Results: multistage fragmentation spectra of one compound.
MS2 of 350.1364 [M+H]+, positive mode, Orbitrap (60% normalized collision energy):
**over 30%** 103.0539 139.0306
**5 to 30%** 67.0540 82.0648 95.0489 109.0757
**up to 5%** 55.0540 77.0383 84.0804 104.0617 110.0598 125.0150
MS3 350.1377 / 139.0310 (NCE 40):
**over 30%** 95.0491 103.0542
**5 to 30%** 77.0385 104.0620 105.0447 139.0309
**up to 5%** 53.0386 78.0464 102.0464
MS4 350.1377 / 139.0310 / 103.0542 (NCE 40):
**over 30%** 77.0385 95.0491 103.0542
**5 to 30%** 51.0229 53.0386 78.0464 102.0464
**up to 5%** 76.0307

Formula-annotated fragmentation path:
C16H21ClN5O2+, minus C8H13N5O2 gives C8H8Cl+, minus ClH gives C8H7+
Formula	C16H20ClN5O2
Smiles	COC(=O)C1CCN(c2nnnn2CCc2ccc(Cl)cc2)CC1
